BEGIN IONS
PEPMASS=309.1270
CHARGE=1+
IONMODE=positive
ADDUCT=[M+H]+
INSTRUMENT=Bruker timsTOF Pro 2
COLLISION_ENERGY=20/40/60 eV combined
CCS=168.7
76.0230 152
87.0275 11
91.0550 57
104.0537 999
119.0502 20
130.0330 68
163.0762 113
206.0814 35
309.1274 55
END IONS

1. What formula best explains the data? C15H20N2O3S
2. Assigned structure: C1CSCCN1C(=O)NCCc1ccc2c(c1)OCCO2
3. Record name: N-[2-(2,3-dihydro-1,4-benzodioxin-6-yl)ethyl]thiomorpholine-4-carboxamide
